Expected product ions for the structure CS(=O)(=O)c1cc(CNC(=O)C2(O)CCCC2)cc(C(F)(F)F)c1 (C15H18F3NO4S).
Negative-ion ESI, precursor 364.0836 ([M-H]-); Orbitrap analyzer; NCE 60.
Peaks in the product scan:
63.9619 21
78.9853 82
83.0496 14
98.0241 19
106.0656 17
160.0134 60
188.0685 100
223.0037 54
